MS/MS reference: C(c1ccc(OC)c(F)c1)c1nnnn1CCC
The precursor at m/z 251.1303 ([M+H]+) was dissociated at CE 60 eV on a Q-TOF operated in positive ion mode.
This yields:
139.056:98 C8H8FO+
124.032:21
109.045:29 C7H6F+
105.034:32 C7H5O+
96.037:93 C6H5F+
91.055:15 C7H7+
77.039:100 C6H5+
Collision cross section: 157.4
